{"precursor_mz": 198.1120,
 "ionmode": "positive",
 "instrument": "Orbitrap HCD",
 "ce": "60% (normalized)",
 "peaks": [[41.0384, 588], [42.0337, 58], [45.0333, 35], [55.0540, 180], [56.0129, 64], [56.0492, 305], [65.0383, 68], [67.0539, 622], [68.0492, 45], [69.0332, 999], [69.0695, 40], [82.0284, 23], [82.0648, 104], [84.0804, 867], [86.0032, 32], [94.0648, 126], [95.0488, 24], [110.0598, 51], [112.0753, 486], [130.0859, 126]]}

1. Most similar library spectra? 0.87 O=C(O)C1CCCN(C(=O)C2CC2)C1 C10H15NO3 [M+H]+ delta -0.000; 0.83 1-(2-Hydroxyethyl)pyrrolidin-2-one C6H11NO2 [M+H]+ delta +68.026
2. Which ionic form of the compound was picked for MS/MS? [M+H]+
3. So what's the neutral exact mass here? 197.1052
4. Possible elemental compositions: C8H17F2NS (-1.3 ppm), C5H16ClN5O (+2.0 ppm), C10H15NO3 (-2.4 ppm)
5. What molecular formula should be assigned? C10H15NO3
6. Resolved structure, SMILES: O=C(O)C1CCN(C(=O)C2CC2)CC1
